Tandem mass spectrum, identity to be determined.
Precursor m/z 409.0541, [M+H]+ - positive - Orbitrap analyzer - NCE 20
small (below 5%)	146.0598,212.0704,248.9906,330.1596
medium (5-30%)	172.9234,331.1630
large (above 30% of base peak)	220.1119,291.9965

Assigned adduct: [M+H]+. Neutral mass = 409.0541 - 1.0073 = 408.0468 Da.
Elemental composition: C21H17BrN2O2, -1.3 ppm, RDBE 14.
Main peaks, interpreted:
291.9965 C13H11BrNO2+, loss of C8H7N
220.1119 C16H14N+, loss of C5H4BrNO2
172.9234 C5H2BrO2+, loss of C16H16N2
The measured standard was 5-bromo-N-[2-(1H-indol-3-yl)-2-phenylethyl]furan-2-carboxamide (C21H17BrN2O2), SMILES O=C(NCC(c1ccccc1)c1c[nH]c2ccccc12)c1ccc(Br)o1.
